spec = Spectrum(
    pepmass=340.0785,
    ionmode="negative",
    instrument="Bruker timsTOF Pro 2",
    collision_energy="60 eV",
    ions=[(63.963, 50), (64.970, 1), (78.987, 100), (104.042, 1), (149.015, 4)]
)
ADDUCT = [M-H]-
FORMULA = C16H20ClNO3S
SMILES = O=C(CS(=O)(=O)C1CCCC1)NC1CCc2cc(Cl)ccc21
